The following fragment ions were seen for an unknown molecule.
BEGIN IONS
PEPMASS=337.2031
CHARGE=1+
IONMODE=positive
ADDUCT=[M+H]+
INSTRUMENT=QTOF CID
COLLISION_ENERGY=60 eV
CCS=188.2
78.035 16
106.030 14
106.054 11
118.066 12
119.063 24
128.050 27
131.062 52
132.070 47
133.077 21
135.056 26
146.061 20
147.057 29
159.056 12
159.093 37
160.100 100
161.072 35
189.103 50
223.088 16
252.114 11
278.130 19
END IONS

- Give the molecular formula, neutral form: C20H24N4O
- What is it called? 1-[5-(2,3-dihydro-1H-indole-1-carbonyl)pyridin-2-yl]-N-methylpiperidin-3-amine
- Resolved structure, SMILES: c1cc(N2CCCC(NC)C2)ncc1C(=O)N1CCc2ccccc21
